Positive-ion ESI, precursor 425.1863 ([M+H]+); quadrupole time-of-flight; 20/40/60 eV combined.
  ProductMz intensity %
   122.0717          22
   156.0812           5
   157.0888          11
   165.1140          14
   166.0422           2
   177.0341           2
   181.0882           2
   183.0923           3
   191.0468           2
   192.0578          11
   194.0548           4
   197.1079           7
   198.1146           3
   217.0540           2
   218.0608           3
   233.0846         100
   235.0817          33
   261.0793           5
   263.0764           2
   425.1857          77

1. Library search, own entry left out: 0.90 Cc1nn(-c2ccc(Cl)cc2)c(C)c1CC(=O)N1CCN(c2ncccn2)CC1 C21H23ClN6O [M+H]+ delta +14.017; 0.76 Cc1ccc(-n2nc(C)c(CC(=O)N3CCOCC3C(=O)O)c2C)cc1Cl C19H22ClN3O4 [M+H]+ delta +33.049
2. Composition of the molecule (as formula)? C22H25ClN6O
3. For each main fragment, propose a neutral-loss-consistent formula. 233.0846 C13H14ClN2+; 165.1140 C8H13N4+; 122.0717 C6H8N3+
4. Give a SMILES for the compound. c1(C)nn(-c2ccc(C)c(Cl)c2)c(C)c1CC(=O)N1CCN(c2ncccn2)CC1
